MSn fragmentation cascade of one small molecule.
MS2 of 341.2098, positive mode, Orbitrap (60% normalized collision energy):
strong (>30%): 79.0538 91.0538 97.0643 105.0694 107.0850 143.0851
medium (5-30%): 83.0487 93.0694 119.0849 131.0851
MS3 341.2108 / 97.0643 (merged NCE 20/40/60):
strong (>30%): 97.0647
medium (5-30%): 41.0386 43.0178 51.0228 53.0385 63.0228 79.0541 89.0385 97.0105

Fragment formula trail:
C22H29O3+, minus C16H20O2 gives C6H9O+
What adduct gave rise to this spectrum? [M+H-H2O]+
Q: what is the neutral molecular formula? C22H30O4
Which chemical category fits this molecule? Androstane steroids
Give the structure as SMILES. C1(=O)C=C2C=CC3C(CCC4(C)C3CCC4(O)CCC(=O)O)C2(C)CC1
Best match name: Canrenoic acid
